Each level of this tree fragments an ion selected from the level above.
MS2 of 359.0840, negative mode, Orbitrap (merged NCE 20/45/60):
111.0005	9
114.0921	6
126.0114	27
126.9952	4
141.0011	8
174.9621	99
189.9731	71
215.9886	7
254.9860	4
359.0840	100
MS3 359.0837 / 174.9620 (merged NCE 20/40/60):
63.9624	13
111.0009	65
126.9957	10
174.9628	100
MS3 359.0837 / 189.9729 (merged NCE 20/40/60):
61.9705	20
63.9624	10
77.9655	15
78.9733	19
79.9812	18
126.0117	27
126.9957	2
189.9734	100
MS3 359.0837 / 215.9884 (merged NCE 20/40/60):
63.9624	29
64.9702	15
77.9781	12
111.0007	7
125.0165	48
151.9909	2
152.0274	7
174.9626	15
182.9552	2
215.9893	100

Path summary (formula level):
C15H20ClN2O4S-, minus C9H16N2O2 gives C6H4ClO2S-
C15H20ClN2O4S-, minus C9H15NO2 gives C6H5ClNO2S-
C15H20ClN2O4S-, minus C7H13NO2 gives C8H7ClNO2S-
The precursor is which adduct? [M-H]-
Molecular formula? C15H21ClN2O4S
What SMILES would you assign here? CC(NS(=O)(=O)c1ccc(Cl)cc1)C(=O)NCC1(O)CCCC1
